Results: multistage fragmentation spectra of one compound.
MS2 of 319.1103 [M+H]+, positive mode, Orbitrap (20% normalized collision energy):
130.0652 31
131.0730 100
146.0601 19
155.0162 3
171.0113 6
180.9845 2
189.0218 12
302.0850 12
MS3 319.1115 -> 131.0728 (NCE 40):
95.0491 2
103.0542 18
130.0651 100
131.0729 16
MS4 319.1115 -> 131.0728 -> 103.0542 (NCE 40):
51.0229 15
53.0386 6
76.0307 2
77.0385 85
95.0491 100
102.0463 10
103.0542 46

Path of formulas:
C16H19N2O3S+ -(C7H10NO3S)-> C9H9N+ -(CH2N)-> C8H7+
Q: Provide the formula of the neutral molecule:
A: C16H18N2O3S
Q: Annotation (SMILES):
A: COc1ccccc1S(=O)(=O)NC1Cc2ccccc2C1N
